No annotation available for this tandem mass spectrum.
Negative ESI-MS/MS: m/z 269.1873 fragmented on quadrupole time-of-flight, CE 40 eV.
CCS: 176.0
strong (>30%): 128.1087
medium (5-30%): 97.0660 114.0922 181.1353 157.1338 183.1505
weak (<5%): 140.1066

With [M-H]- as the ion type, we get M = 269.1873 + 1.0073 = 270.1946.
The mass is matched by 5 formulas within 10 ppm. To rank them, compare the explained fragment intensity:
C14H26N2O3 +0.9 ppm, 100%
C7H23FN8O2 +6.6 ppm, 86%
C12H25F3N2O +9.9 ppm, 72%
The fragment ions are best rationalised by C14H26N2O3 (delta +0.9 ppm, RDBE 3).
Fragment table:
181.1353 C10H17N2O-, loss of C4H8O2
157.1338 C8H17N2O-, loss of C6H8O2
128.1087 C7H14NO-, loss of C7H11NO2
114.0922 C6H12NO-, loss of C8H13NO2
97.0660 C6H9O-, loss of C8H16N2O2
Substructures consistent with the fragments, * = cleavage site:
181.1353 *N1CCN(C(=O)CC(C)CC)CC1
114.0922 *N(*)C(=O)CC(C)CC
97.0660 *C(=O)CC(C)CC
Identification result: 3-[4-(3-methylpentanoyl)piperazin-1-yl]butanoic acid (C14H26N2O3) with SMILES CCC(C)CC(=O)N1CCN(C(C)CC(=O)O)CC1.
